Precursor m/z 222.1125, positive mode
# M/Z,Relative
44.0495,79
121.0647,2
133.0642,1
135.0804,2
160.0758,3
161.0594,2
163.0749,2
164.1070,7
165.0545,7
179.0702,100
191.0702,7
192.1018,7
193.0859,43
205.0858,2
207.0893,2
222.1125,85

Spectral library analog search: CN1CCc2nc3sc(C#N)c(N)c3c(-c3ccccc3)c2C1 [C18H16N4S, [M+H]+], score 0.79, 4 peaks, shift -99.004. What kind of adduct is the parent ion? [M+H]+. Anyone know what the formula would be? C12H15NO3. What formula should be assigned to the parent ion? C12H16NO3+. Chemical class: Tetrahydroisoquinolines. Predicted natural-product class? Alkaloids; Tyrosine alkaloids; Amarylidaceae alkaloids. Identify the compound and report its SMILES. c12cc3c(c(OC)c1OCO2)CN(C)CC3. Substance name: Hydrocotarnine. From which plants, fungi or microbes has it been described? Corydalis ophiocarpa, Corydalis ochotensis, Corydalis heterocarpa. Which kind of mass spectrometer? Orbitrap ID-X. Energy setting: NCE 30.
